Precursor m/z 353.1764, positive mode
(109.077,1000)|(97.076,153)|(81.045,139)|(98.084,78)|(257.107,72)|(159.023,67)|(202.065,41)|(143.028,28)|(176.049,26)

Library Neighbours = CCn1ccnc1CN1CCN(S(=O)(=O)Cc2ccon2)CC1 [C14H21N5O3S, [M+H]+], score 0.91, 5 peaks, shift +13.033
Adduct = [M+H]+
Candidate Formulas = C15H24N6O2S (+2.8 ppm), C12H22F2N6O4 (+5.9 ppm), C18H26FN2O2P (-7.0 ppm); 55 CHNOPSFCl formulas within 10 ppm
Formula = C15H24N6O2S
Smiles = C1CN(S(=O)(=O)c2cn(C)c(C)n2)CCN1Cc1nccn1CC
Instrument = Bruker timsTOF Pro 2
Collision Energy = 40 eV
Ccs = 184.4
